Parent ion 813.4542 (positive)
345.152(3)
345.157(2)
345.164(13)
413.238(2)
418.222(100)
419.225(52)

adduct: [2M+Na]+
neutral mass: 395.2321
formula: C22H29N5O2
precursor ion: C44H58N10NaO4+
rdbe: 11
instrument: Bruker timsTOF Pro 2
collision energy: stepped 20/40/60 eV
ccs: 281.6
